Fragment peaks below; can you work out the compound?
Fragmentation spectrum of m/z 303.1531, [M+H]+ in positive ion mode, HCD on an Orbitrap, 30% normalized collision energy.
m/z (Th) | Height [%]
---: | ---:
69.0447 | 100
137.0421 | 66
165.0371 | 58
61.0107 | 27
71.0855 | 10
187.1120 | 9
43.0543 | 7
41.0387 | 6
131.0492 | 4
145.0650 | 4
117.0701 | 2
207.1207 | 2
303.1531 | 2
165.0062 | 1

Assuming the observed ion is [M+H]+, M is 303.1531 - 1.0073 = 302.1458 Da.
Neutral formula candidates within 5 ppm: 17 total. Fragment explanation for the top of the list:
C17H22N2OS +1.8 ppm, 100%
C14H23FN2O2S -2.0 ppm, 94%
C7H20F2N8OS +3.1 ppm, 99%
The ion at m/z 207.1207 discriminates the candidates: C17H22N2OS gives C13H19S+, while C7H20F2N8OS offers no subformula.
C17H22N2OS accounts for the largest share of fragment intensity and is selected (+1.8 ppm, RDBE 8).
Fragment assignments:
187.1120 C13H15O+, loss of C4H8N2S
165.0371 C9H9OS+, loss of C8H14N2
137.0421 C8H9S+, loss of C9H14N2O
71.0855 C5H11+, loss of C12H12N2OS
69.0447 C3H5N2+, loss of C14H18OS
43.0543 C3H7+, loss of C14H16N2OS
41.0387 C3H5+, loss of C14H18N2OS
Observed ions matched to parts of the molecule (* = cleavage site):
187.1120 *C=C(*)c1ccccc1OCCCCC
165.0371 *Oc1ccccc1C(*)=CSC
71.0855 *CCCCC
69.0447 *n1ccnc1
Hit: Neticonazole, C17H22N2OS, CCCCCOc1ccccc1C(=CSC)n1ccnc1
